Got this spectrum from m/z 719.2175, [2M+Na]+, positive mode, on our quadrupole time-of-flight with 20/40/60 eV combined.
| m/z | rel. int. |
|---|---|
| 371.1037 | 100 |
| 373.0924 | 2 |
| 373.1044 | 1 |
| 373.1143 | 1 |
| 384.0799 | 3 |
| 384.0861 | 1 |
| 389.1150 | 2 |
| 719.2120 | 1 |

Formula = C17H20N2O4S
Fragments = 371.1037 C17H20N2NaO4S+
